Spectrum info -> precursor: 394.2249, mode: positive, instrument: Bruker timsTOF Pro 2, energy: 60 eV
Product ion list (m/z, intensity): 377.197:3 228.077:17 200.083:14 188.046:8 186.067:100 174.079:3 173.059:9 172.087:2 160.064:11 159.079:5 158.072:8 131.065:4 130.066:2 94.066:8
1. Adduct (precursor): [M+H]+
2. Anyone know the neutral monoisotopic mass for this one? 393.2165
3. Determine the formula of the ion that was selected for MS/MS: C22H28N5O2+
4. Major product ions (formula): 228.077 C12H10N3O2+; 200.083 C11H10N3O+; 186.067 C10H8N3O+
5. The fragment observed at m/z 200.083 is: C11H10N3O+
6. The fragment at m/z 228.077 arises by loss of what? C10H18N2
7. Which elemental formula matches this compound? C22H27N5O2
8. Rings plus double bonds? 12
9. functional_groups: amide; benzene ring; pyrazole; pyrimidine
10. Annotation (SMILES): CCc1cccc(CC)c1NC(=O)CCc1c(C)nc2c(C(N)=O)cnn2c1C
